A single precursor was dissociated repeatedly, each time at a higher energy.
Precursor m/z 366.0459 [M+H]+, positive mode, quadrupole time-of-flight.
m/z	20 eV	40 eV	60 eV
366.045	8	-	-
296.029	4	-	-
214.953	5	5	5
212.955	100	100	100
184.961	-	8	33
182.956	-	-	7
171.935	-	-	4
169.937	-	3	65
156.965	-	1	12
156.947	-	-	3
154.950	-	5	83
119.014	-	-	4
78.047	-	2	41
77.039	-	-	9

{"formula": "C15H16BrN3O3", "smiles": "COc1ccc(C(=O)N2CCCCC2c2ncon2)cc1Br"}
